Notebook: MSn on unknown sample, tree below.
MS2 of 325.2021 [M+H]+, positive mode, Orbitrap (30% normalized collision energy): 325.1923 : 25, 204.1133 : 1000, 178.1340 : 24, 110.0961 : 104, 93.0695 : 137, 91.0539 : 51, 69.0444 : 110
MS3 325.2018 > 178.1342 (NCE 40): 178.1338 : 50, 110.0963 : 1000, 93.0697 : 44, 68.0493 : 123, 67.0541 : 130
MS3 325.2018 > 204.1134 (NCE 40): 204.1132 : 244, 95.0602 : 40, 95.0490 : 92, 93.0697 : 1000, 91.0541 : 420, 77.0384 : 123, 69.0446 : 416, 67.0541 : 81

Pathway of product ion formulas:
C19H25N4O+ -(C9H9NO)-> C10H16N3+
C19H25N4O+ -(C8H11N)-> C11H14N3O+
Formula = C19H24N4O
Smiles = Cc1ccc(NC(=O)N2C3CCC2CC(n2cccn2)C3)cc1C
